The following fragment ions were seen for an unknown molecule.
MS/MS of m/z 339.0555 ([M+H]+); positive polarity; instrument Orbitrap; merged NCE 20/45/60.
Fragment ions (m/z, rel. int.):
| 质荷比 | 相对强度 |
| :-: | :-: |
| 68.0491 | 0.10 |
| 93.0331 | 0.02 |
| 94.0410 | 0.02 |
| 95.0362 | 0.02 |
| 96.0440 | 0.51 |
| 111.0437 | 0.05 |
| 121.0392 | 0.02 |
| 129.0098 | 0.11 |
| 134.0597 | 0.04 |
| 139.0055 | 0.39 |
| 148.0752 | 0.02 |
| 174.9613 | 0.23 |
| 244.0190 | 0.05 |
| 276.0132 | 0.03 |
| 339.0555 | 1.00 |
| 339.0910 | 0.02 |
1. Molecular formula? C15H15ClN2O3S
2. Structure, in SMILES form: c1cccc(S(=O)(=O)N2CC(COc3cccnc3)C2)c1Cl
